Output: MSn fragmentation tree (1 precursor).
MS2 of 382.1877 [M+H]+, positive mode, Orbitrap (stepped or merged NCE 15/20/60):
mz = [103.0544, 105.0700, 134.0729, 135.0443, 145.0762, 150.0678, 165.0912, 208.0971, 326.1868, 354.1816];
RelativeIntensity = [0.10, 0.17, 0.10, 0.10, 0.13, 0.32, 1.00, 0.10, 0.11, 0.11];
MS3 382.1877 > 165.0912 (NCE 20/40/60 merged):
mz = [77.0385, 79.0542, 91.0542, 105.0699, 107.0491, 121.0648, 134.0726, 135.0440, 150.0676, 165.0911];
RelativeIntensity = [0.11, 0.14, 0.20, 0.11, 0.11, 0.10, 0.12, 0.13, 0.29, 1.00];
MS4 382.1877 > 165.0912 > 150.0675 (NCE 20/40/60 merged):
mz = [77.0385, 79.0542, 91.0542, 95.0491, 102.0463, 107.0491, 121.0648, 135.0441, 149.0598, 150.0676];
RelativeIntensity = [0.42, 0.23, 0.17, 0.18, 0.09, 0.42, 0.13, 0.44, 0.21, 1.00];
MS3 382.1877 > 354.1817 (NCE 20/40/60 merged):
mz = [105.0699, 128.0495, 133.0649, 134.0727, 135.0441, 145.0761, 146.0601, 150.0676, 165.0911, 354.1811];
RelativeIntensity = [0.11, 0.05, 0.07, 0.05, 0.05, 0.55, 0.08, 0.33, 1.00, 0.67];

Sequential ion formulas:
C20H24N5O3+ -(C10H11N5O)-> C10H13O2+ -(CH3)-> C9H10O2+
C20H24N5O3+ -(N2)-> C20H24N3O3+
1. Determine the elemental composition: C20H23N5O3
2. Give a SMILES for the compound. COc1ccc(CCNC(=O)C(Cc2ccccc2)n2cnnn2)cc1OC
